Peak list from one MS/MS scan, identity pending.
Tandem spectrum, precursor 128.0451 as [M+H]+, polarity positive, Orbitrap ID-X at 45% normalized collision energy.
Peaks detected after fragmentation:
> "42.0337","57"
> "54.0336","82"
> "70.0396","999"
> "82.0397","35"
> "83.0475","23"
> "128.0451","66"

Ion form [M+H]+; neutral M computed as 128.0451 - 1.0073 = 127.0378.
Only C4H5N3O2 fits within 5 ppm (-2.8 ppm, RDBE 4).
Identify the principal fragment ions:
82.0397 C3H4N3+, loss of formic acid (or H2O + CO) (CH2O2)
70.0396 C2H4N3+, loss of C2H2O2
Compound: O=C(O)Cn1ccnn1; Formula: C4H5N3O2
